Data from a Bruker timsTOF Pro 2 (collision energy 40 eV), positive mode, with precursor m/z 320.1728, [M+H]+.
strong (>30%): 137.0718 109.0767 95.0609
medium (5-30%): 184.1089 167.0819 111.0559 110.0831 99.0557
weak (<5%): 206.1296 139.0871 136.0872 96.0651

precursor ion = C15H22N5O3+
formula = C15H21N5O3
name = N-[(3S,4S)-4-[(1-methyl-1H-pyrazol-4-yl)oxy]oxolan-3-yl]-3-(1-methyl-1H-pyrazol-5-yl)propanamide
smiles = Cn1cc(OC2COCC2NC(=O)CCc2ccnn2C)cn1
